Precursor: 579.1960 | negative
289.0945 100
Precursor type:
[2M-H]-
exact_mass_neutral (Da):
290.1015
What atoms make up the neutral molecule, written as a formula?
C13H14N4O4
Top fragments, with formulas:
289.0945 C13H13N4O4-
Which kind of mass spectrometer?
Bruker timsTOF Pro 2
Which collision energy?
20 eV
CCS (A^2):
220.4
